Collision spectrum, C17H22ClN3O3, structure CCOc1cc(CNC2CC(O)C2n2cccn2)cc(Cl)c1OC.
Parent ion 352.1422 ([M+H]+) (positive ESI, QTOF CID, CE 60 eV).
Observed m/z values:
Ion m/z,Relative
77.0385,0.24
121.0287,0.38
128.0028,0.59
155.9977,0.60
171.0212,1.00
CCS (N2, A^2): 184.9
